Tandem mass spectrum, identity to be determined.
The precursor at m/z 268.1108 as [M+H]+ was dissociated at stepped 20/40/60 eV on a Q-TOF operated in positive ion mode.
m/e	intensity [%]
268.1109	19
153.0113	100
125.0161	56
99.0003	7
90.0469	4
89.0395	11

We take [M+H]+, so the intact neutral weighs 268.1108 - 1.0073 = 267.1035 Da.
Formula: C14H18ClNO2, +3.4 ppm, RDBE 6 (one of 21 candidates at 10 ppm).
Going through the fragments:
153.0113 C8H6ClO+, loss of C6H13NO
125.0161 C7H6Cl+, loss of C7H13NO2; chlorobenzyl
90.0469 C7H6+, loss of C7H13ClNO2
89.0395 C7H5+, loss of C7H14ClNO2
Conclusion: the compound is Cc1c(Cl)cccc1C(=O)NC(C)C1CCOC1, formula C14H18ClNO2.
